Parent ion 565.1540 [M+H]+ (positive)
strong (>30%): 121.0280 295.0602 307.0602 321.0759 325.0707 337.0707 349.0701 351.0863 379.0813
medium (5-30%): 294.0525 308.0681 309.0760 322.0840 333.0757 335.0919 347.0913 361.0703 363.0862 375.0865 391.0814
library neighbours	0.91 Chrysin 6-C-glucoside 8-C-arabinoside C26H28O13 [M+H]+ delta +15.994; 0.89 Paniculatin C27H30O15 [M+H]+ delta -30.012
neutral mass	564.1479
formula	C26H28O14
precursor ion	C26H29O14+
fragments	337.0707 C19H13O6+, 325.0707 C18H13O6+, 321.0759 C19H13O5+, 307.0602 C18H11O5+, 295.0602 C17H11O5+
class	Flavonoid glycosides
np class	Shikimates and Phenylpropanoids > Flavonoids > Flavones
smiles	O=c1cc(-c2ccc(O)cc2)oc2c(C3OCC(O)C(O)C3O)c(O)c(C3OC(CO)C(O)C(O)C3O)c(O)c12
name	Vicenin 3
reported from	Passiflora incarnata, Vitex polygama, among others
instrument	Orbitrap ID-X
collision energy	60% (normalized)
